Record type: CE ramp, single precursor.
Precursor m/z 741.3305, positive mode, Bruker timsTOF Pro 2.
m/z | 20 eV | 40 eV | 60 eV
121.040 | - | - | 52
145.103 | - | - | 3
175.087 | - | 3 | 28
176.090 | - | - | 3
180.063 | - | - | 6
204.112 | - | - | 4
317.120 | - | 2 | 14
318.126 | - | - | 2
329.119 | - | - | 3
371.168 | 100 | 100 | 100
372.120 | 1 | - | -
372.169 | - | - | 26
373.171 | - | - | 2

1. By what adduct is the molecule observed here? [2M+H]+
2. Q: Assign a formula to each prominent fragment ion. 371.168 C20H21F2N4O+; 317.120 C19H14FN4+; 121.040 C6H5N2O+
3. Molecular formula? C20H20F2N4O
4. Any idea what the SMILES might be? O=C(NCCc1c[nH]c2cc(F)cc(F)c12)c1ccc(NCC2CC2)nc1
